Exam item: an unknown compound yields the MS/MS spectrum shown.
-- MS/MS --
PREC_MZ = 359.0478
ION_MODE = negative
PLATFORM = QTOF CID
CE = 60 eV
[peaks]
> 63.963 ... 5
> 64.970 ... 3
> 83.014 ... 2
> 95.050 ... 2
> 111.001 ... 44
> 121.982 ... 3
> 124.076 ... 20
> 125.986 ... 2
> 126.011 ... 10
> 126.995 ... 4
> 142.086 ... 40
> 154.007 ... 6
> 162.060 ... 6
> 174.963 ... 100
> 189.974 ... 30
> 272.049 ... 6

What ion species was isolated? [M-H]-
Mass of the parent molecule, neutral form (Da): 360.0547
What's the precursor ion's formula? C14H16ClN2O5S-
Give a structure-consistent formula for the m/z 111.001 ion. C6H4Cl-
What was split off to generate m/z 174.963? C8H12N2O3
Formula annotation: C14H17ClN2O5S
Double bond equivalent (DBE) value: 7
Propose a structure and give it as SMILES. NC(=O)c1cc(Cl)cc(S(=O)(=O)N2CCCC(CC(=O)O)C2)c1
